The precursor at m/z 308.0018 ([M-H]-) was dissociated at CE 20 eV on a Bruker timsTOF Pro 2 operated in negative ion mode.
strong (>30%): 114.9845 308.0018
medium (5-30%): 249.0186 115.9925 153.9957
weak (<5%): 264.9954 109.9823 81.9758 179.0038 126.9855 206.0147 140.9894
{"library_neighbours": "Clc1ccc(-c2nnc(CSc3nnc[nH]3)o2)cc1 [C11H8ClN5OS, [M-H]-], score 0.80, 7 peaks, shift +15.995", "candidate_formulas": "C11H8ClN5O2S (+1.1 ppm), C14H6F3NO2S (+6.3 ppm), C10H5FN5O4P (+8.9 ppm), C8H12ClN5O2S2 (-9.8 ppm); 69 CHNOPSFCl formulas within 10 ppm", "formula": "C11H8ClN5O2S", "fragments": "115.9925 C2H2N3OS-", "smiles": "c1ccc(-c2nnc(CSc3nnc(O)[nH]3)o2)cc1Cl"}
